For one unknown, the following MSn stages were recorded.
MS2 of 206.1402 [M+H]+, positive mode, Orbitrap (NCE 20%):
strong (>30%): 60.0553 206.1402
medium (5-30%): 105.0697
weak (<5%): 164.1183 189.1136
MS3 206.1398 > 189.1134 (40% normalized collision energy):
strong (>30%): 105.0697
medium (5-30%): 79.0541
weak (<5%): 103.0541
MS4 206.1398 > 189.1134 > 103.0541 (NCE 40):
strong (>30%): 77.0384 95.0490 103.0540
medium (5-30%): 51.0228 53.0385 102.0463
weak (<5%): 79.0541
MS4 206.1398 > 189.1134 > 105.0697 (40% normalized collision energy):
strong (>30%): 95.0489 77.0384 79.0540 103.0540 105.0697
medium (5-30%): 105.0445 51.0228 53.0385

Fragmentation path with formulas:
C10H16N5+ -(H3N)-> C10H13N4+ -(C2H6N4)-> C8H7+
C10H16N5+ -(H3N)-> C10H13N4+ -(C2H4N4)-> C8H9+
Deduce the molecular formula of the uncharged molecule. C10H15N5
Q: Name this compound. Phenformin
Compound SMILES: NC(N)=NC(N)=NCCc1ccccc1
